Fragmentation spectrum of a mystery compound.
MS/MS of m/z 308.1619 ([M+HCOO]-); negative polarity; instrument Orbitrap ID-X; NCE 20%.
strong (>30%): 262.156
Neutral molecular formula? C14H21N3O2
Present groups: amide, pyrimidine
Inferred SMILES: CC(C)(C)c1ncc(NC(=O)C2CCOCC2)cn1
